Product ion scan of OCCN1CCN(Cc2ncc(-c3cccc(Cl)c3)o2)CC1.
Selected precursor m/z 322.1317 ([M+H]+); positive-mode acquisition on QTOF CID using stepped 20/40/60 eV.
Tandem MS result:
strong (>30%): 100.0759 [C5H10NO+] 143.1185 [C7H15N2O+] 322.1321 [C16H21ClN3O2+]
medium (5-30%): 70.0652 [C4H8N+] 98.0840 [C5H10N2+] 137.0157 192.0216 [C10H7ClNO+]
Collision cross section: 181.1
